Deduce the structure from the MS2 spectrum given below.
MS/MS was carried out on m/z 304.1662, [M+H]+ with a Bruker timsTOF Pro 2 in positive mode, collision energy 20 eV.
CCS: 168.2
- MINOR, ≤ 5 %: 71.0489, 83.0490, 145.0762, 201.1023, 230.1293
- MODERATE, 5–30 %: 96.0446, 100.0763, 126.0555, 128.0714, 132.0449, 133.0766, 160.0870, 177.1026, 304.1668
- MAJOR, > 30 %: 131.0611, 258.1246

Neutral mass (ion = [M+H]+): 304.1662 - 1.0073 = 303.1589 Da.
Formula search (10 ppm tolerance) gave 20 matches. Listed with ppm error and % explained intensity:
C9H21N9OS -0.2 ppm, 56%
C16H21N3O3 +2.1 ppm, 100%
C11H22ClN7O +4.9 ppm, 51%
C10H22N7O2P +5.5 ppm, 75%
C9H18FN9O2 +7.2 ppm, 75%
Best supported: C16H21N3O3, mass error +2.1 ppm, RDBE 8.
Breaking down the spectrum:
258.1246 C14H16N3O2+, loss of ethanol (C2H6O)
230.1293 C13H16N3O+, loss of C3H6O2
177.1026 C10H13N2O+, loss of C6H9NO2
145.0762 C9H9N2+, loss of C7H13NO3
133.0766 C8H9N2+, loss of C8H13NO3
131.0611 C8H7N2+, loss of C8H15NO3
100.0763 C5H10NO+, loss of C11H12N2O2
83.0490 C5H7O+, loss of C11H15N3O2
71.0489 C4H7O+, loss of C12H15N3O2
Interpreted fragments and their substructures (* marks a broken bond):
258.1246 *Cc1ccccc1-c1noc(C2OCCC2CN)n1
100.0763 *C1OCCC1CN
83.0490 *CC1CCOC1*
71.0489 *C1CCOC1*
The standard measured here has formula C16H21N3O3 and structure CCOCc1ccccc1-c1noc(C2OCCC2CN)n1.
